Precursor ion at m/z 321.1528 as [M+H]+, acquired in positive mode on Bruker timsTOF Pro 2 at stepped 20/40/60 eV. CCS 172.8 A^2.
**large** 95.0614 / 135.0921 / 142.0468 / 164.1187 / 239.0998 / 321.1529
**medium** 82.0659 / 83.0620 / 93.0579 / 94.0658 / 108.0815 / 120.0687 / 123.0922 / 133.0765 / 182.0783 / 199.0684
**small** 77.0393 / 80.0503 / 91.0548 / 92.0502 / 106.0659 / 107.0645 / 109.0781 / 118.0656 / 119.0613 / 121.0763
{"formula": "C16H18F2N4O", "smiles": "Cn1nccc1C1CCCN1CC(=O)Nc1ccc(F)cc1F"}
